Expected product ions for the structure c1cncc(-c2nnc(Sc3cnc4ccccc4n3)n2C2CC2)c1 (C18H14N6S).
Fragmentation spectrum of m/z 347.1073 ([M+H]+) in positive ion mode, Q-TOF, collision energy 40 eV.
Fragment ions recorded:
intense (> 30 %) | 144.0563	129.0450 [C8H5N2+]
moderate (5–30 %) | 347.1087 [C18H15N6S+]	307.0759 [C15H11N6S+]	305.0609 [C15H9N6S+]	278.0613	277.0557	248.0938	246.0857	219.0737	202.0314 [C9H6N4S+]	174.0252	145.0768	117.0452	105.0452	102.0342
